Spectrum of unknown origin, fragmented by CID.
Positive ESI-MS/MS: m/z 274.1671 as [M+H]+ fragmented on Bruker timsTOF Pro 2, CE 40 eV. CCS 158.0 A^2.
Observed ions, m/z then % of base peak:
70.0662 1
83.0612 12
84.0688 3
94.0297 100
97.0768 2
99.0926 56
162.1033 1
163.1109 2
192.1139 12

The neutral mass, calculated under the [M+H]+ assumption, is 274.1671 - 1.0073 = 273.1598 Da.
The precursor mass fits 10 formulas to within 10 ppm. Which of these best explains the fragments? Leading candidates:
C11H20FN5O2 -1.0 ppm, 100%
C12H24N3O2P -2.9 ppm, 93%
C14H19N5O +3.2 ppm, 100%
C11H23N5OS -9.2 ppm, 93%
Fragment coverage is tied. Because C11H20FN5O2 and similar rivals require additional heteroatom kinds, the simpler C14H19N5O is chosen (+3.2 ppm; RDBE 8).
Explaining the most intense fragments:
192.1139 C10H14N3O+, loss of C4H6N2
99.0926 C5H11N2+, loss of C9H9N3O
94.0297 C5H4NO+, loss of C9H16N4
83.0612 C4H7N2+, loss of C10H13N3O
Fragmentation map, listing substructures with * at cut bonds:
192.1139 *C1CN(C(=O)c2cc[nH]c2)CCN1C
99.0926 *C1CN(*)CCN1C
94.0297 *C(=O)c1cc[nH]c1
83.0612 *c1nccn1C
What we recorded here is 1-methyl-2-(1-methyl-1H-imidazol-2-yl)-4-(1H-pyrrole-3-carbonyl)piperazine, with formula C14H19N5O and SMILES CN1CCN(C(=O)c2cc[nH]c2)CC1c1nccn1C.
